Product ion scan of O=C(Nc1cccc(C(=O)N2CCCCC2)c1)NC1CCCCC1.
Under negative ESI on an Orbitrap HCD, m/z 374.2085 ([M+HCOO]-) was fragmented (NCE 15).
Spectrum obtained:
intense (over 30%) | 44.998,328.204 [C19H26N3O2-]
moderate (5 to 30%) | 203.120 [C12H15N2O-],374.210
